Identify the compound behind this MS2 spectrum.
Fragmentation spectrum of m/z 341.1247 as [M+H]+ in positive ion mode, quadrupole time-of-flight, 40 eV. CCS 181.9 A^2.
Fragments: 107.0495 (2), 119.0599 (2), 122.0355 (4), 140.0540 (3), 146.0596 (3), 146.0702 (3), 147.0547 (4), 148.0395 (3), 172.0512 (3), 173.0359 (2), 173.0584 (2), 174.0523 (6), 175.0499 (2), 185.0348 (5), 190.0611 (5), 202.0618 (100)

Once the [M+H]+ adduct is accounted for, M = 341.1247 - 1.0073 = 340.1174 Da.
Against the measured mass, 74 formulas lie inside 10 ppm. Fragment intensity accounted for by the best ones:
C17H16N4O4 +0.8 ppm, 100%
C10H16N10O2S -1.2 ppm, 100%
C14H17FN4O5 -2.6 ppm, 97%
C11H17N8O3P +3.8 ppm, 100%
Rather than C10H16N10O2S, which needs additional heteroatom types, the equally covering C17H16N4O4 is selected (+0.8 ppm, RDBE 12).
MS2 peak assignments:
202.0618 C10H8N3O2+, loss of C7H9NO2
190.0611 C9H8N3O2+, loss of C8H9NO2
185.0348 C10H5N2O2+, loss of C7H12N2O2
122.0355 C5H4N3O+, loss of C12H13NO3
Pieces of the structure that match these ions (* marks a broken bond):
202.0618 *Cc1ccoc1C(=O)Nc1ccn(C*)n1
122.0355 *c1ccn(CC(N)=O)n1
ID: c1(OCc2ccoc2C(=O)Nc2ccn(CC(N)=O)n2)ccccc1  FORMULA: C17H16N4O4
